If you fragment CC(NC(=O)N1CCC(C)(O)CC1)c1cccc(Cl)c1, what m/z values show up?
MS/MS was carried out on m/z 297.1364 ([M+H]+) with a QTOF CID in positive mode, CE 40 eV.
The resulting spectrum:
69.071 4 C5H9+
73.040 9 C2H5N2O+
77.039 7 C6H5+
82.066 7 C5H8N+
98.097 50 C6H12N+
103.054 68 C8H7+
139.031 100 C8H8Cl+
141.103 7 C7H13N2O+
CCS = 172.5
